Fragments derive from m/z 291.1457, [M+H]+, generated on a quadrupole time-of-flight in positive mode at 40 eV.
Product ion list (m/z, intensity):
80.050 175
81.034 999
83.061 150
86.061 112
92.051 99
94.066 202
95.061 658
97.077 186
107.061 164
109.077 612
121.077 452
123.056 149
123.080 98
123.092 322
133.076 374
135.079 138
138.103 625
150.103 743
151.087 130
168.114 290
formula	C14H18N4O3
fragments	150.103 C8H12N3+; 138.103 C7H12N3+; 109.077 C6H9N2+; 95.061 C5H7N2+; 81.034 C5H5O+
name	1-[(furan-2-yl)methyl]-3-[(2R,3S)-2-(1-methyl-1H-pyrazol-4-yl)oxolan-3-yl]urea
smiles	c1nn(C)cc1C1OCCC1NC(=O)NCc1ccco1
